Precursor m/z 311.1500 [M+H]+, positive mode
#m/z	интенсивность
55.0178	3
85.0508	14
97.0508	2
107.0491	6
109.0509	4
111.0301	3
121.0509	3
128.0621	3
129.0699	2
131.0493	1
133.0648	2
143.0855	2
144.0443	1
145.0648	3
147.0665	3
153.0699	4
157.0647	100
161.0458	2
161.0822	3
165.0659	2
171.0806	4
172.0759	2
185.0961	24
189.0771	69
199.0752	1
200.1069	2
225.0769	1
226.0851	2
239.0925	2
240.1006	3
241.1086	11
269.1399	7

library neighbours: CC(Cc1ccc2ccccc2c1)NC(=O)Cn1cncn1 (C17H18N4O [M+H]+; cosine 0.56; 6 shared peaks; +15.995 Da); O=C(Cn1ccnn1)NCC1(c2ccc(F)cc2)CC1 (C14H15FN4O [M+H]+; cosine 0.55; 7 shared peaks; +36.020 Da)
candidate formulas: C17H18N4O2 (-0.8 ppm), C9H22N6O4S (+1.3 ppm), C10H18N10S (-3.0 ppm), C11H24Cl2N6 (-4.0 ppm); 18 CHNOPSFCl formulas within 5 ppm
formula: C17H18N4O2
fragments: 269.1399 C15H17N4O+; 241.1086 C13H13N4O+; 189.0771 C9H9N4O+; 185.0961 C13H13O+; 157.0647 C11H9O+; 109.0509 C4H5N4+; 107.0491 C7H7O+; 85.0508 C2H5N4+
smiles: CCOc1ccc(C2C3=C(CCCC3=O)Nc3ncnn32)cc1
instrument: Orbitrap ID-X
collision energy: NCE 60%
